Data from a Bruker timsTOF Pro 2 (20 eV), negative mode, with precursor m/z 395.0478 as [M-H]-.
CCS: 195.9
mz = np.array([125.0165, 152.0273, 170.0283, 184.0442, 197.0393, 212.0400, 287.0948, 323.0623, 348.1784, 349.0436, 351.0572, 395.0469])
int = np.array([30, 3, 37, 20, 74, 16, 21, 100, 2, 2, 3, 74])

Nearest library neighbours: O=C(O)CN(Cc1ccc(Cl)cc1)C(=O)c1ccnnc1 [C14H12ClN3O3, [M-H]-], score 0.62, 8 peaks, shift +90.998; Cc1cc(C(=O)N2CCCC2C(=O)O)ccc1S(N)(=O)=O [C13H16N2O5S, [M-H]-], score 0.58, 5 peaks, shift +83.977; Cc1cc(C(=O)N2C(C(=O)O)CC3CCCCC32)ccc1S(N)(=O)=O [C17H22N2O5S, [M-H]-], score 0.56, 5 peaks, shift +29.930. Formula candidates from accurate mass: C17H17ClN2O5S (+1.0 ppm), C15H13F5N2O3S (-4.1 ppm), C13H12F4N4O4S (+8.9 ppm); 233 CHNOPSFCl formulas within 10 ppm. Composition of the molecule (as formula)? C17H17ClN2O5S. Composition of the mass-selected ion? C17H16ClN2O5S-. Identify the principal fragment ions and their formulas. 323.0623 C15H16ClN2O2S-; 212.0400 C9H10NO3S-; 197.0393 C8H9N2O2S-; 170.0283 C7H8NO2S-; 125.0165 C7H6Cl-. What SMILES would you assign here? CNS(=O)(=O)c1ccc(C(=O)N(CC(=O)O)Cc2ccc(Cl)cc2)cc1. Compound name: 2-{N-[(4-chlorophenyl)methyl]-1-[4-(methylsulfamoyl)phenyl]formamido}acetic acid.
